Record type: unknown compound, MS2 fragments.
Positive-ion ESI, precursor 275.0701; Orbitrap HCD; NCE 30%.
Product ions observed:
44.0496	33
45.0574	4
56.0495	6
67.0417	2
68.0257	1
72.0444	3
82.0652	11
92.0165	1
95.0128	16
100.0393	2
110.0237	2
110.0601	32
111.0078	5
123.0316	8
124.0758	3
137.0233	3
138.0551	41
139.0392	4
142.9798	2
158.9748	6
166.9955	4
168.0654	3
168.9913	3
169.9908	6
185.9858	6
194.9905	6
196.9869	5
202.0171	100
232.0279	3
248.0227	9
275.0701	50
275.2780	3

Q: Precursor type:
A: [M+H]+
Q: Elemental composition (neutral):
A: C10H14N2O5S
Q: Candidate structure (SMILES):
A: CN(C)S(=O)(=O)c1ccc(C(=O)N2CC(O)C2)o1
